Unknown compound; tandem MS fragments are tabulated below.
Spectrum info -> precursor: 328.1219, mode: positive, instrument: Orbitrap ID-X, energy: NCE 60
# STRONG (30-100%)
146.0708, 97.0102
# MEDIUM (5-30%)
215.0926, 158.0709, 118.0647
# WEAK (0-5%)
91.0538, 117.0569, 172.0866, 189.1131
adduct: [M+H]+
formula: C16H17N5OS
name: 3-{2-[4-(pyridin-4-yl)-1H-pyrazol-1-yl]ethyl}-1-[(thiophen-2-yl)methyl]urea
smiles: O=C(NCCn1cc(-c2ccncc2)cn1)NCc1cccs1
